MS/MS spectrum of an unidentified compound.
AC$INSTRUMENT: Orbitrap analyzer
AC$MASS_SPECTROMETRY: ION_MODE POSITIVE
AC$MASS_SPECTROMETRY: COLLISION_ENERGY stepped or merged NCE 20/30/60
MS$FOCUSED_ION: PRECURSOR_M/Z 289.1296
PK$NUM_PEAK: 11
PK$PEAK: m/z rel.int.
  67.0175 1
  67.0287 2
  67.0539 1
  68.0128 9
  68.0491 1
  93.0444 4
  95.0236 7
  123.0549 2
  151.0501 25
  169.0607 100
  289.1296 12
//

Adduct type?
[M+H]+
Elemental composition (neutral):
C14H16N4O3
What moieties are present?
amide; methoxy; pyridine; pyrazole
Give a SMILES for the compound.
COc1ncccc1N(C)C(=O)c1cc2n(n1)CCCO2
